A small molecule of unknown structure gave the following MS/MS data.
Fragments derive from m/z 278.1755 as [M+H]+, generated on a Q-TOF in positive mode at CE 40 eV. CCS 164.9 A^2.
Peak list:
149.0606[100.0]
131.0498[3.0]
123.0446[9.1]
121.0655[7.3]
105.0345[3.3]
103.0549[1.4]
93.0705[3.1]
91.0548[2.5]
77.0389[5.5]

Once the [M+H]+ adduct is accounted for, M = 278.1755 - 1.0073 = 277.1682 Da.
Entry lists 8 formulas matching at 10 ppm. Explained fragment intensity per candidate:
C9H23N7OS -0.9 ppm, 2%
C16H23NO3 +1.6 ppm, 100%
C14H25F2NS +2.3 ppm, 2%
C11H24ClN5O +4.6 ppm, 74%
C14H20FN5 -7.4 ppm, 9%
Most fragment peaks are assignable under C16H23NO3, so it is kept (+1.6 ppm, RDBE 6).
What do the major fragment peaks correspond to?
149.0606 C9H9O2+, loss of C7H15NO
123.0446 C7H7O2+, loss of C9H17NO
121.0655 C8H9O+, loss of C8H15NO2
105.0345 C7H5O+, loss of C9H19NO2
77.0389 C6H5+, loss of C10H19NO3; phenyl
Bond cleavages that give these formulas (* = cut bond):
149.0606 *Cc1ccc2c(c1)OCCO2
Verdict: 1-[(2,3-dihydro-1,4-benzodioxin-6-yl)methyl]-3-ethoxypiperidine, formula C16H23NO3, SMILES C1CCN(Cc2ccc3c(c2)OCCO3)CC1OCC.
